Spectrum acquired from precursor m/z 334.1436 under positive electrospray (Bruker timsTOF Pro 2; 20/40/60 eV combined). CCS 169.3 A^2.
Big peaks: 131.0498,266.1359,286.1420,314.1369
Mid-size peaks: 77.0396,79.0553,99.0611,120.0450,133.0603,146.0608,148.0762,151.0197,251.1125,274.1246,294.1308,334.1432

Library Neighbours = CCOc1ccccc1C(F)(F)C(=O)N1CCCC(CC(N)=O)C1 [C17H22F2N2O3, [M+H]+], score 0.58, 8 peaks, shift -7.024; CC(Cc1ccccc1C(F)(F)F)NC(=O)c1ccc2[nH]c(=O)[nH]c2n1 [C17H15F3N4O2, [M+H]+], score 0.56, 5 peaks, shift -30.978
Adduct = [M+H]+
Formula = C16H19F4NO2
Smiles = CCOc1ccccc1C(F)(F)C(=O)NCC1CCC(F)(F)C1
Name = N-[(3,3-difluorocyclopentyl)methyl]-2-(2-ethoxyphenyl)-2,2-difluoroacetamide
